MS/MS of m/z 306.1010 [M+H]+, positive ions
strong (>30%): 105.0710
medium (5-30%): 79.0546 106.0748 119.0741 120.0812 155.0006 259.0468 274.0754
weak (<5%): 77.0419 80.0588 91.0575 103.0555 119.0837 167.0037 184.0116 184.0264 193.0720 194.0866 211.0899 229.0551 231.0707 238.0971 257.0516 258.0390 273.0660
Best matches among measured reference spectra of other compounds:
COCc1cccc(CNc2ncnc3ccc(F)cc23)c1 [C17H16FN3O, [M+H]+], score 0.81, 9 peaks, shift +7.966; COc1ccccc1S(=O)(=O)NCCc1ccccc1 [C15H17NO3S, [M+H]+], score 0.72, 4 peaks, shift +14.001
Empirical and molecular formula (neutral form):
C15H16ClN3O2
Present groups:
amide, methoxy, benzene ring, pyridine, aryl chloride
What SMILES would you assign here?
c1(NCc2cccc(COC)c2)ncc(C(N)=O)cc1Cl
MS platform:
Bruker timsTOF Pro 2
Collision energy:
40 eV
Collision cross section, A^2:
170.6
